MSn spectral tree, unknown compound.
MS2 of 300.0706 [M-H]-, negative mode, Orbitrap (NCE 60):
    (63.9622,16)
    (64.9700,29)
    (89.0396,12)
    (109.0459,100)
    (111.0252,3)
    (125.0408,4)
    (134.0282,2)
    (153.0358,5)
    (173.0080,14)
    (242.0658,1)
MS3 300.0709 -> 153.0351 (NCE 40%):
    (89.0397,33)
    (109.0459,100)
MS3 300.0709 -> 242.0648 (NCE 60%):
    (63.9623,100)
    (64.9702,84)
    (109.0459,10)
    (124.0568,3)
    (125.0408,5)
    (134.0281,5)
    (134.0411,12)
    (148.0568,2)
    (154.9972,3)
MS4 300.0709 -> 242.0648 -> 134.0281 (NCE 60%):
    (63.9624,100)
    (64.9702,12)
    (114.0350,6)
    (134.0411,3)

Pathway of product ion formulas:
C13H15FNO4S- -(C2H2O2)-> C11H13FNO2S- -(C7H5F)-> C4H8NO2S-
Question: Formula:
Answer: C13H16FNO4S
Question: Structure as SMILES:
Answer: Cc1ccc(F)cc1S(=O)(=O)N(CC(=O)O)CC1CC1
